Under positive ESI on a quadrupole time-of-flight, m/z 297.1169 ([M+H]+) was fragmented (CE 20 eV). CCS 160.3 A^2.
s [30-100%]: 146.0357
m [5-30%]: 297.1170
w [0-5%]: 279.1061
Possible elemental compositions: C13H14F2N4O2 (+3.9 ppm), C7H16F4N4O4 (-3.9 ppm), C15H21ClN2S (-6.0 ppm), C8H12F4N8 (-8.4 ppm), C12H22ClFN2OS (-9.9 ppm); 35 CHNOPSFCl formulas within 10 ppm. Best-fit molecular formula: C13H14F2N4O2. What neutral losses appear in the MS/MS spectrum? H2O (water) to 279.1061. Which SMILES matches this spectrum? O=C(NC1CCCC(F)(F)C1O)c1cnn2cccnc12.
